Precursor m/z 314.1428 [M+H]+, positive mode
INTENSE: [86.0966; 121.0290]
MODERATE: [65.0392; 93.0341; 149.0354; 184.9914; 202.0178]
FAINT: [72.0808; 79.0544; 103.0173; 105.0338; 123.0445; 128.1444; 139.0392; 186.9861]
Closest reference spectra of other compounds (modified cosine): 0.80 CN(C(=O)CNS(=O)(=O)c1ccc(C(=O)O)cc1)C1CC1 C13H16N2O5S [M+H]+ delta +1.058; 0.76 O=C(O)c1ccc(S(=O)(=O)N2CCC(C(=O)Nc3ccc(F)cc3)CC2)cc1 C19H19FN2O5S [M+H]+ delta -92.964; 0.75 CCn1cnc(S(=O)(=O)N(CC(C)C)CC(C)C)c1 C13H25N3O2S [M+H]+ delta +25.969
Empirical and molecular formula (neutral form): C15H23NO4S
Write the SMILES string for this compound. CC(C)CN(CC(C)C)S(=O)(=O)c1ccc(C(=O)O)cc1
Instrument: Bruker timsTOF Pro 2
CE: 40 eV
Collision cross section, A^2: 169.8
